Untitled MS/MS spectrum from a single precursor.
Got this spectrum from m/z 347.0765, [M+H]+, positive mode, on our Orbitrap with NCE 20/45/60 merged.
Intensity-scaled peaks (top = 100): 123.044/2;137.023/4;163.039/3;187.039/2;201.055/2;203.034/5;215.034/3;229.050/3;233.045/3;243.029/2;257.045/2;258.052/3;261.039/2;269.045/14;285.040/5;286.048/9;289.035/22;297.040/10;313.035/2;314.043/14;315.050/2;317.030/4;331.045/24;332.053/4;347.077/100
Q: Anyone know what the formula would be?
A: C17H14O8
Q: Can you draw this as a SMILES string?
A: COc1c(O)cc2oc(-c3ccc(O)c(O)c3)c(OC)c(=O)c2c1O
Q: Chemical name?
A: Axillarin
Q: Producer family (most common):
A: Asteraceae
